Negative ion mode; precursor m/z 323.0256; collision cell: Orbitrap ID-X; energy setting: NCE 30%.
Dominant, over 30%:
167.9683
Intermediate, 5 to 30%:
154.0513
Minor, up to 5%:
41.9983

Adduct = [M-H]-
Candidate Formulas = C17H9ClF4 (0.0 ppm), C12H9FN4O4S (+0.1 ppm), C14H13ClN2O3S (-2.1 ppm), C10H16Cl2F2O5 (-4.3 ppm); 58 CHNOPSFCl formulas within 5 ppm
Formula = C14H13ClN2O3S
Fragments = 167.9683 C7H3ClNS-; 154.0513 C7H8NO3-
Smiles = C(=O)(O)C1CCCCN1C(=O)c1sc2ncccc2c1Cl
